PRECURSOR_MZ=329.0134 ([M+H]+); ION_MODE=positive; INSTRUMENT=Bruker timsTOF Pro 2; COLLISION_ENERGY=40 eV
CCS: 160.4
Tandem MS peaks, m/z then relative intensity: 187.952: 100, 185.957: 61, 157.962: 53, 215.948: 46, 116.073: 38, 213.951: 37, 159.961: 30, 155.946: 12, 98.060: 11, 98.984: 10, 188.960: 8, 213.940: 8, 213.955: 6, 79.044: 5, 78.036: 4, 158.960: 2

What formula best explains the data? C12H13BrN2O4
Identify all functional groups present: carboxylic acid, amide, pyridine, pyrrolidine, aryl bromide
Proposed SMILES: O=C(O)C1CCN(C(=O)Cn2cc(Br)ccc2=O)C1
